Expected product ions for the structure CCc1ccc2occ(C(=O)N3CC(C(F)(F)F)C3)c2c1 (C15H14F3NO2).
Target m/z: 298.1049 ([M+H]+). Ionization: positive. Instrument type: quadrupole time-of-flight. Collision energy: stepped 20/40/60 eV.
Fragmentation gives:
Major (above 30% of base peak): [298.1052 [C15H15F3NO2+], 173.0602 [C11H9O2+]]
Moderate (5-30%): [152.0323 [C5H5F3NO+], 115.0544 [C9H7+], 130.0418 [C9H6O+], 74.0038, 145.0286 [C9H5O2+], 91.0542 [C7H7+]]
CCS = 163.7
